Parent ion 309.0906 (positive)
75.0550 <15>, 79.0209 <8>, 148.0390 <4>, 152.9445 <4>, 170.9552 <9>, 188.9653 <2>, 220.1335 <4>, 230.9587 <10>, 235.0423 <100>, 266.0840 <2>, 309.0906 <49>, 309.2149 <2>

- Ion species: [M+H]+
- Elemental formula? C14H16N2O4S
- Exercise: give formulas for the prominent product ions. 235.0423 C12H11O3S+; 148.0390 C8H6NO2+; 79.0209 C2H7OS+; 75.0550 C2H7N2O+
- Molecular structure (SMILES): CN1C(=O)NC2c3ccccc3OC13CCCS(=O)(=O)C23
- MS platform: Orbitrap ID-X
- Collision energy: NCE 20
